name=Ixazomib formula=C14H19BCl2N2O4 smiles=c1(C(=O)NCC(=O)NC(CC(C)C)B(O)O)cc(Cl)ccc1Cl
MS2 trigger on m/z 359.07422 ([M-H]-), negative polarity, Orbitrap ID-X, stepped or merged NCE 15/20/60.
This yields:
- M 5 to 30%: 42.99919 [BO2-] 111.99815 170.06381 189.99293
- S over 30%: 341.06260 [C14H16BCl2N2O3-] 359.07326 [C14H18BCl2N2O4-]
